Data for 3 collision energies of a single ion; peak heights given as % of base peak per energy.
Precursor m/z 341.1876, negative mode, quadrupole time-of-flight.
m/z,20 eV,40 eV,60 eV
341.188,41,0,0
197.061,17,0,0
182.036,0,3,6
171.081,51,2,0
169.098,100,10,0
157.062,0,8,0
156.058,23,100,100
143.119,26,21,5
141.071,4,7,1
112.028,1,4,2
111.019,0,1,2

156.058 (C11H8O-) becomes the base peak at high energy, while 169.098 (C8H13N2O2-) holds that role at low energy.
{"adduct": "[M-H]-", "formula": "C20H26N2O3", "name": "2-[2-(7-methoxynaphthalen-1-yl)acetamido]-2,4-dimethylpentanamide", "smiles": "COc1ccc2cccc(CC(=O)NC(C)(CC(C)C)C(N)=O)c2c1"}
